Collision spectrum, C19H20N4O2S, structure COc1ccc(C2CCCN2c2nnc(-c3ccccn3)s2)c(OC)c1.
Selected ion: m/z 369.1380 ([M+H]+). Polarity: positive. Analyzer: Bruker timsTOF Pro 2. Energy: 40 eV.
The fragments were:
BIG PEAKS at m/z 231.071 [C11H11N4S+].
MID-SIZE PEAKS at m/z 160.089 162.013 [C7H4N3S+] 176.084 191.108 [C12H15O2+].
SMALL PEAKS at m/z 78.035 [C5H4N+] 105.045 121.066 [C8H9O+] 137.061 [C8H9O2+] 159.081 [C11H11O+] 161.061 [C10H9O2+] 191.039 [C8H7N4S+].
CCS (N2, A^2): 186.0
